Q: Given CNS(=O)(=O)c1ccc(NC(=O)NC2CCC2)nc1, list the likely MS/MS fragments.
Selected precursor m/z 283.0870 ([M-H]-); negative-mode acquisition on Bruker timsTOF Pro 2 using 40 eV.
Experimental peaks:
# s (>30%)
93.046	120.057	186.035
# m (5-30%)
92.038	93.997	108.033	140.005	156.000	157.009
# w (<5%)
91.030	91.982	92.989
